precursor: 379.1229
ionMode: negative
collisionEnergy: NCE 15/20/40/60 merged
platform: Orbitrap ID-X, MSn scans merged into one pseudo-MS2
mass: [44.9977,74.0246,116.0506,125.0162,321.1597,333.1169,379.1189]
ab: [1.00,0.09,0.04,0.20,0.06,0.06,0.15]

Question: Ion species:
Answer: [M+HCOO]-
Question: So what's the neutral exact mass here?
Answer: 334.1248
Question: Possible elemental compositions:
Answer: C18H20ClFN2O (-0.4 ppm), C11H22N6O2S2 (+0.4 ppm), C15H23FO5S (-1.0 ppm), C18H22O4S (+2.4 ppm); 30 CHNOPSFCl formulas within 5 ppm
Question: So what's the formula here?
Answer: C18H20ClFN2O
Question: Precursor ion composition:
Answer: C19H21ClFN2O3-
Question: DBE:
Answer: 9
Question: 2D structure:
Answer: CN(C)C(CNC(=O)Cc1ccc(Cl)cc1)c1ccc(F)cc1
